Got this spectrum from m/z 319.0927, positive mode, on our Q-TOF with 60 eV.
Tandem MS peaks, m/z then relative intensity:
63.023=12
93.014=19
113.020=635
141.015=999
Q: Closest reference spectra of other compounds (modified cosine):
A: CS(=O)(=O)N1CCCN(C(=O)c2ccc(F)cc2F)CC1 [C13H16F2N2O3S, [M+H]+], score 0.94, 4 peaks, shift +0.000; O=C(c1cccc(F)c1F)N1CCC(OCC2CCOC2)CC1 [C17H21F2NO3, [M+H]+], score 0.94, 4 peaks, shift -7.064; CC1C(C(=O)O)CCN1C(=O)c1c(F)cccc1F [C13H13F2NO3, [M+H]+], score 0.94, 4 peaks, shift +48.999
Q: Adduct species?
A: [M+H]+
Q: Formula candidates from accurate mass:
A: C13H16F2N2O3S (+1.4 ppm), C16H18N2OS2 (-2.0 ppm), C11H18F4N2S2 (+2.1 ppm); 75 CHNOPSFCl formulas within 10 ppm
Q: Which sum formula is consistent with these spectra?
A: C13H16F2N2O3S
Q: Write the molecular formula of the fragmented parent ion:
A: C13H17F2N2O3S+
Q: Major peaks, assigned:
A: 141.015 C7H3F2O+, 113.020 C6H3F2+
Q: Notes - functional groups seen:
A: amide, sulfonamide, benzene ring, piperazine, aryl fluoride
Q: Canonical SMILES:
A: CCS(=O)(=O)N1CCN(C(=O)c2c(F)cccc2F)CC1
Q: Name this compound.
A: 1-(2,6-difluorobenzoyl)-4-(ethanesulfonyl)piperazine
